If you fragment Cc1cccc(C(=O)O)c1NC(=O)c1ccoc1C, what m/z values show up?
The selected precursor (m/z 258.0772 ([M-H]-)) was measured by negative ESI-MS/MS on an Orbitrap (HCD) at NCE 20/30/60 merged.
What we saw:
Strong (> 30 %): 81.0341 [C5H5O-] 186.0917 [C12H12NO-] 214.0865 [C13H12NO2-] 258.0762 [C14H12NO4-]. Medium (5–30 %): 41.0028 106.0658 [C7H8N-] 125.0238. Weak (≤ 5 %): 63.0235 [C5H3-] 132.0449 [C8H6NO-] 170.0968 [C12H12N-] 196.0760 [C13H10NO-].
